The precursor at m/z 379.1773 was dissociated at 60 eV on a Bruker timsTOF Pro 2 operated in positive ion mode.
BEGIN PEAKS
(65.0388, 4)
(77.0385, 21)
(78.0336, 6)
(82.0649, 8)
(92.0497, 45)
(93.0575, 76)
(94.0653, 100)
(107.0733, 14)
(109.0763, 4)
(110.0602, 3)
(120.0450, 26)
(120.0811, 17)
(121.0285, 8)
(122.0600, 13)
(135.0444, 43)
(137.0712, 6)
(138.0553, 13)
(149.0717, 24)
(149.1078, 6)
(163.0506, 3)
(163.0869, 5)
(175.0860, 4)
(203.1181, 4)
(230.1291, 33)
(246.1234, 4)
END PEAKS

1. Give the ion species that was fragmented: [M+H]+
2. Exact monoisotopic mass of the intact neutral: 378.1692
3. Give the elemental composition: C21H22N4O3
4. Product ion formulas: 230.1291 C13H16N3O+; 120.0450 C7H6NO+; 94.0653 C6H8N+; 93.0575 C6H7N+; 92.0497 C6H6N+
5. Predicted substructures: amide; methoxy; benzene ring; pyridine; piperidine
6. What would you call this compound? 4-{4-[5-(2-methoxyphenyl)-1,2,4-oxadiazol-3-yl]piperidine-1-carbonyl}-2-methylpyridine
7. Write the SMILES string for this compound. COc1ccccc1-c1nc(C2CCN(C(=O)c3ccnc(C)c3)CC2)no1
